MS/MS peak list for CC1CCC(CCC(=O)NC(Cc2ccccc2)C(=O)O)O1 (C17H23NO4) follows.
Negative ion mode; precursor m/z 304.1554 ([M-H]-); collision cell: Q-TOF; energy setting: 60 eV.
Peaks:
abundant (>30%):
103.055 / 147.045
less abundant (5-30%):
72.009 / 91.055
low abundance (<5%):
116.050 / 118.065 / 164.070 / 110.062
